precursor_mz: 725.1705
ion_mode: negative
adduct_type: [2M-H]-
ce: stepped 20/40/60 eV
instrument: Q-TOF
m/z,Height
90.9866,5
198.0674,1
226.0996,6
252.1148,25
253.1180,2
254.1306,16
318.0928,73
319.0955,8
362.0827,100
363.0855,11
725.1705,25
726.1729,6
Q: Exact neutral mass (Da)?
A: 363.0889
Q: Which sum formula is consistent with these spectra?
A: C16H17N3O5S
Q: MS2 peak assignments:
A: 254.1306 C15H16N3O-, 252.1148 C15H14N3O-, 226.0996 C13H12N3O-, 90.9866 C2H3O2S-
Q: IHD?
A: 10
Q: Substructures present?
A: carboxylic acid; amide; sulfone; benzene ring; pyrazole
Q: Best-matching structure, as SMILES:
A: O=C(O)c1ccn(-c2cccc(CNC(=O)C3CCS(=O)(=O)C3)c2)n1
